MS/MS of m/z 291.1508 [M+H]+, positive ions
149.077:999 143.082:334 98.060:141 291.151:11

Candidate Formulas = C11H22F4N2S (-1.6 ppm), C16H19FN2O2 (+1.6 ppm), C11H20ClFN6 (+4.6 ppm), C10H21F3N2O4 (-6.3 ppm), C11H22N4O3S (+7.8 ppm); 18 CHNOPSFCl formulas within 10 ppm
Formula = C16H19FN2O2
Precursor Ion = C16H20FN2O2+
Smiles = O=C1CCCC(C(=O)NC2CCCc3cc(F)ccc32)N1
Instrument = Bruker timsTOF Pro 2
Collision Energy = 20 eV
Ccs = 175.3
